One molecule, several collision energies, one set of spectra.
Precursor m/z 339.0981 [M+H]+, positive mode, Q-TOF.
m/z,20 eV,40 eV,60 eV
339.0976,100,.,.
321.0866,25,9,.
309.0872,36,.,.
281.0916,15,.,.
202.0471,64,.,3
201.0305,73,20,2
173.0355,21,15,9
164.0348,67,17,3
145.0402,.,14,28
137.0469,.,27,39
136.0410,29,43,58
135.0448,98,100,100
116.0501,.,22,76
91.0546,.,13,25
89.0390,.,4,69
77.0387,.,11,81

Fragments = 321.0866 C18H13N2O4+, 309.0872 C17H13N2O4+, 281.0916 C16H13N2O3+, 201.0305 C10H5N2O3+, 173.0355 C9H5N2O2+, 164.0348 C8H6NO3+, 137.0469 C7H7NO2+, 136.0410 C7H6NO2+
Formula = C18H14N2O5
Smiles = COc1ccccc1-c1cc(C(=O)Nc2ccc3c(c2)OCO3)no1
